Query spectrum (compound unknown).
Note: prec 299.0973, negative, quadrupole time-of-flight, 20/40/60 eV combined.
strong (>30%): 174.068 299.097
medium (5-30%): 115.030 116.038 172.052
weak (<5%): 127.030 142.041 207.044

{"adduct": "[M-H]-", "neutral_mass": "300.1045", "precursor_ion": "C15H15N4OS-", "fragments": "174.068 C9H8N3O-; 172.052 C9H6N3O-; 116.038 C7H4N2-; 115.030 C7H3N2-", "formula": "C15H16N4OS", "name": "N-[(2-ethyl-1,3-thiazol-5-yl)methyl]-N-methyl-1H-1,3-benzodiazole-5-carboxamide", "smiles": "C(c1cnc(CC)s1)N(C)C(=O)c1ccc2[nH]cnc2c1"}
